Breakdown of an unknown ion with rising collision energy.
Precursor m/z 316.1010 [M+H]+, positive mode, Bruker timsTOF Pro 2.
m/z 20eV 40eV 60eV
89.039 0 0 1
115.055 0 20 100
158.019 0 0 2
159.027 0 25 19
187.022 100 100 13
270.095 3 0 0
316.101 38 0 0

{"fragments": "187.022 C11H7OS+, 159.027 C10H7S+", "formula": "C17H17NO3S", "smiles": "CC1(C(=O)O)CCN(C(=O)c2sccc2-c2ccccc2)C1"}
